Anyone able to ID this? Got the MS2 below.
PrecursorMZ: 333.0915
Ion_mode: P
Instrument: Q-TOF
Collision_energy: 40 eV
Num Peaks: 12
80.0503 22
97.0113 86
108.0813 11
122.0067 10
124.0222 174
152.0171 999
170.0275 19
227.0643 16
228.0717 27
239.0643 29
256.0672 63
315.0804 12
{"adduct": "[M+H]+", "formula": "C16H16N2O4S", "smiles": "Cc1cc(OCC(=O)O)ccc1NC(=O)c1csc(C2CC2)n1"}
